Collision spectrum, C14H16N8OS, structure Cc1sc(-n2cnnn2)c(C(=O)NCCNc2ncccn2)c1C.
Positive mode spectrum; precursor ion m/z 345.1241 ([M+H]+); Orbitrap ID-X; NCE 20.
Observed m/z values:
# +++ [above 30% of base peak]
122.071 [C6H8N3+]
# ++ [5-30%]
153.048 / 165.077 [C7H9N4O+] / 126.037 [C6H8NS+]
# + [below 5%]
222.070 / 274.113 / 257.086 [C13H13N4S+] / 290.107 / 256.120 / 300.092 / 238.109 / 179.028
